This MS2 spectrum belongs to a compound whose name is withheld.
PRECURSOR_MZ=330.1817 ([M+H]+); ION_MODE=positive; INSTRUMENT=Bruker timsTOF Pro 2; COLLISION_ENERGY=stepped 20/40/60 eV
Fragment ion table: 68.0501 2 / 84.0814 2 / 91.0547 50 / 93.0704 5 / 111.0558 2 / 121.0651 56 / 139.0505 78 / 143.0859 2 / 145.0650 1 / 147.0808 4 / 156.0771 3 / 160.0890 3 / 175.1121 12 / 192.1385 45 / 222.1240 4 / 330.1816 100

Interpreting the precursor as [M+H]+ gives M = 330.1817 - 1.0073, i.e. 329.1744 Da.
formula_candidates=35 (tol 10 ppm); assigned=C18H23N3O3; error=+1.5 ppm; rdbe=9
Main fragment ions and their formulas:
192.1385 C12H18NO+, loss of C6H6N2O2
175.1121 C12H15O+, loss of C6H9N3O2
139.0505 C6H7N2O2+, loss of C12H17NO
121.0651 C8H9O+, loss of C10H15N3O2
91.0547 C7H7+, loss of C11H17N3O3; benzyl/tropylium
Substructures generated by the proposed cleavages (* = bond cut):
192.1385 *N1CCCC1Cc1ccccc1OC
175.1121 *CCCC(*)Cc1ccccc1OC
139.0505 *C(=O)CCc1nc(C)no1
121.0651 *Cc1ccccc1OC
Answer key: 1-{2-[(2-methoxyphenyl)methyl]pyrrolidin-1-yl}-3-(3-methyl-1,2,4-oxadiazol-5-yl)propan-1-one (C18H23N3O3); SMILES COc1ccccc1CC1CCCN1C(=O)CCc1nc(C)no1
